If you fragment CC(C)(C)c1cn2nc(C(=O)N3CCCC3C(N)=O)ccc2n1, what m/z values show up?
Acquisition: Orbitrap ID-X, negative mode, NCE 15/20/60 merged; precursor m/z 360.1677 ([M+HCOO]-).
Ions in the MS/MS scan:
No. m/z I annotation
1 44.998 999
2 158.072 24 C9H8N3-
3 174.103 52 C10H12N3-
4 314.162 57 C16H20N5O2-
